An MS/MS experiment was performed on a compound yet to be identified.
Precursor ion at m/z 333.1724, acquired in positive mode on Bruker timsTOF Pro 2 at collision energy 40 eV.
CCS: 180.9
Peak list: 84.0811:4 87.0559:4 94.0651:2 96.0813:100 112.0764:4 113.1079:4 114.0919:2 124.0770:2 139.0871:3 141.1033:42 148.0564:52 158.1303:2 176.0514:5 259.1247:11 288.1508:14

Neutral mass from [M+H]+: 333.1724 - 1.0073 = 332.1651 Da.
10 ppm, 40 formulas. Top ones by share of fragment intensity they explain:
C8H23F2N8O2P +0.5 ppm, 98%
C17H21FN4O2 +0.8 ppm, 100%
C20H20N4O +4.3 ppm, 79%
C10H18F2N10O +5.5 ppm, 98%
C12H24N6O3S +6.2 ppm, 100%
Both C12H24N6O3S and C17H21FN4O2 rationalize the MS/MS pattern to the same extent, and the correct formula is C17H21FN4O2 (+0.8 ppm, RDBE 9).
Main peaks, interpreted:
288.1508 C16H19FN3O+, loss of formamide (or NH3 + CO) (CH3NO)
259.1247 C15H16FN2O+, loss of C2H6N2O
148.0564 C9H7FN+, loss of C8H15N3O2
141.1033 C7H13N2O+, loss of C10H9FN2O
96.0813 C6H10N+, loss of C11H12FN3O2
Here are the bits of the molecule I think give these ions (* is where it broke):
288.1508 *CN1CCCC(NC(=O)Cc2c[nH]c3cc(F)ccc23)C1
259.1247 *CCCC(C*)NC(=O)Cc1c[nH]c2cc(F)ccc12
148.0564 *Cc1c[nH]c2cc(F)ccc12
141.1033 *C1CCCN(CC(N)=O)C1
Compound: c1(CC(=O)NC2CCCN(CC(N)=O)C2)c[nH]c2cc(F)ccc12; Formula: C17H21FN4O2
